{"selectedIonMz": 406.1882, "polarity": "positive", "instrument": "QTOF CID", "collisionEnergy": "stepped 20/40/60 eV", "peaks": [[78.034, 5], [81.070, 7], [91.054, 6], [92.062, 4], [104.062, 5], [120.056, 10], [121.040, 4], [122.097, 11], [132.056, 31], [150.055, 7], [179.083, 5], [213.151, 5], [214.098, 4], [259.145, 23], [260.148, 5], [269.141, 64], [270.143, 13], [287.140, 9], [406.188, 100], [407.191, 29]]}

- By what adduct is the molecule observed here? [M+H]+
- Parent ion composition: C22H24N5O3+
- Which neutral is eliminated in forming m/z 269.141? C7H7NO2
- Anyone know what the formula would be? C22H23N5O3
- Give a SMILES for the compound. O=[N+]([O-])c1ccc(CCN2CC3CCCC3(c3nc(-c4cccnc4)no3)C2)cc1
